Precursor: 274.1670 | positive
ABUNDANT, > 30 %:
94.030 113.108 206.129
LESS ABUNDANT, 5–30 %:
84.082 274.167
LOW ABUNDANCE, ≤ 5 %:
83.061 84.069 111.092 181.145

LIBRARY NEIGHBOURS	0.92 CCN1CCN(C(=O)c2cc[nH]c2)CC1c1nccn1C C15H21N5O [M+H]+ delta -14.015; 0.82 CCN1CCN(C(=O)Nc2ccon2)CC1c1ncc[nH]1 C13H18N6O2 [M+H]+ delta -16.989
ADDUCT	[M+H]+
FORMULA	C14H19N5O
SMILES	C1(c2ncc[nH]2)CN(C(=O)c2cc[nH]c2)CCN1CC
INSTRUMENT	Bruker timsTOF Pro 2
COLLISION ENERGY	20/40/60 eV combined
CCS	159.4
